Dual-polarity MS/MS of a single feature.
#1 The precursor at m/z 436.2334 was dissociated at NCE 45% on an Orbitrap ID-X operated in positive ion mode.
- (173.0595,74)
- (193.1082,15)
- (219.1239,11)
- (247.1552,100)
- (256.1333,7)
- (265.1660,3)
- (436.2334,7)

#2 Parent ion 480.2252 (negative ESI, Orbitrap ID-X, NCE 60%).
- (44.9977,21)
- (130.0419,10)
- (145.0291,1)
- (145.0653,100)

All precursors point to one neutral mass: 435.2261 from 436.2334 as [M+H]+; 435.2270 from 480.2252 as [M+HCOO]-.
FORMULA	C24H29N5O3
FRAGMENTS	from the [M+HCOO]- precursor, 145.0653 C10H9O-
SMILES	O=C(NC1CCCN(c2cc(N3CCOCC3)ncn2)C1)c1coc2ccc(CC)cc12
